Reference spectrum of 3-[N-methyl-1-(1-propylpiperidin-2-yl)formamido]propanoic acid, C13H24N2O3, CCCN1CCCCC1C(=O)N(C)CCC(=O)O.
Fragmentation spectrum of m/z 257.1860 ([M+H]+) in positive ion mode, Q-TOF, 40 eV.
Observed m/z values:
84.0814=0.151 C5H10N+
98.0970=0.062 C6H12N+
126.1282=1.000 C8H16N+
Ion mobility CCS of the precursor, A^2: 157.8
